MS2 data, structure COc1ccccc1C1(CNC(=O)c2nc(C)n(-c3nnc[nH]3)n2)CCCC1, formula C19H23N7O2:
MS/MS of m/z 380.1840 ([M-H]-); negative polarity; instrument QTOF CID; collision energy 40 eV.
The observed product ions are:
≤ 5 %: m/z 296.0836 / 66.0103
5–30 %: m/z 162.0645 / 149.0568 / 148.0488 / 380.1822 / 163.0768 / 176.0704 / 161.0589 / 93.0336
> 30 %: m/z 121.0521 / 107.0366 / 163.0735 / 108.0328 / 205.0723 / 176.0457
CCS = 195.6
